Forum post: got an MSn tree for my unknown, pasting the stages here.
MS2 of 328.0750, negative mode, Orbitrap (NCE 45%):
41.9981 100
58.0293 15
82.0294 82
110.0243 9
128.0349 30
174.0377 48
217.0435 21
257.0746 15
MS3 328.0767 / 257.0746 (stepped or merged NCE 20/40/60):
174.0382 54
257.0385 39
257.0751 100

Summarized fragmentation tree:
C16H14N3O3S-, minus C2HNO2 gives C14H13N2OS-
{"adduct": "[M-H]-", "formula": "C16H15N3O3S", "smiles": "Cc1csc(-c2cccc(C(=O)NC3CCC(=O)NC3=O)c2)n1"}
